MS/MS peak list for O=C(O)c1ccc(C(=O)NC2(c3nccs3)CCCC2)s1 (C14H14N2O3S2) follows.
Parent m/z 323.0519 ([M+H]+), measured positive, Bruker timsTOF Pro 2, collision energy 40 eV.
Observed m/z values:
154.9806	6
154.0499	5
152.0538	100
150.0374	3
124.0220	6
98.0067	3
86.0063	26
67.0550	3
Collision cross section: 172.4
